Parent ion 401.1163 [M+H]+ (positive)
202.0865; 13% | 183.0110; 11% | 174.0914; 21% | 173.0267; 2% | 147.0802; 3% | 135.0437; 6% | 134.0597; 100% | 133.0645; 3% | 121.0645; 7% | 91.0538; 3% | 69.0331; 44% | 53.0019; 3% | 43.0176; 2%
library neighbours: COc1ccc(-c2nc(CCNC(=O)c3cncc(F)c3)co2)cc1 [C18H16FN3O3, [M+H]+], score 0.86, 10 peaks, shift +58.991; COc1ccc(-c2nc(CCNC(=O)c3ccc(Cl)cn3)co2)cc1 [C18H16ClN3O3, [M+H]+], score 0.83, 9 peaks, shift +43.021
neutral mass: 400.1093
formula: C20H20N2O5S
fragments: 202.0865 C12H12NO2+, 183.0110 C8H7O3S+, 174.0914 C11H12NO+, 134.0597 C8H8NO+, 53.0019 C3HO+
rdbe: 12
smiles: o1cc(CCNC(=O)c2cccc(S(C)(=O)=O)c2)nc1-c1ccc(OC)cc1
instrument: Orbitrap ID-X
collision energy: NCE 60
